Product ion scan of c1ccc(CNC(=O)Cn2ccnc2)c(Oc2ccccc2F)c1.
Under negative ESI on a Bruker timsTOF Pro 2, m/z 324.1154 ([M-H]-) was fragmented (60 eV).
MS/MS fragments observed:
<peaks>
* 67.0297   34 <C3H3N2->
* 67.0319   9
* 79.0291   6 <C4H3N2->
* 79.0308   8
* 107.0255   45 <C5H3N2O->
* 110.0421   100
* 111.0247   87 <C6H4FO->
* 116.0142   6
* 136.0189   4
* 136.0212   8
* 159.0587   7
* 187.0578   7 <C12H8FO->
</peaks>
